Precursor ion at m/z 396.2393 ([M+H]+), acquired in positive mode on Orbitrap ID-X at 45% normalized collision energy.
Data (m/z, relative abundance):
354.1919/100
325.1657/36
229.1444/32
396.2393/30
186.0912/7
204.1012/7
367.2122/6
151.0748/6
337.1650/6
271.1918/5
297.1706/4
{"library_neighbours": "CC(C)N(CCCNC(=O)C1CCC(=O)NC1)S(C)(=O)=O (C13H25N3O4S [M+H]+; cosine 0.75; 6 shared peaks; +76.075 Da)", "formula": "C22H29N5O2", "fragments": "354.1919 C19H24N5O2+, 325.1657 C18H21N4O2+, 229.1444 C13H17N4+, 204.1012 C12H14NO2+, 186.0912 C12H12NO+", "smiles": "CC(C)n1c(N2CC3CN(C(=O)C4CCC(=O)NC4)CC3C2)nc2ccccc21"}
